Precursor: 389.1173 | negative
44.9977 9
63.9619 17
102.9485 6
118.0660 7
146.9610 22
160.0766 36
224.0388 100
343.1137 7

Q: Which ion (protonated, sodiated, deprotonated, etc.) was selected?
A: [M+HCOO]-
Q: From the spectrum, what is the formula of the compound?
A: C18H20N2O3S
Q: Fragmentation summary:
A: 224.0388 C10H10NO3S-, 160.0766 C10H10NO-, 63.9619 O2S-
Q: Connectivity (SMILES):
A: CC(=O)N1CCc2cc(S(=O)(=O)NC(C)c3ccccc3)ccc21
Q: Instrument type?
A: Orbitrap ID-X
Q: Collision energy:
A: NCE 60
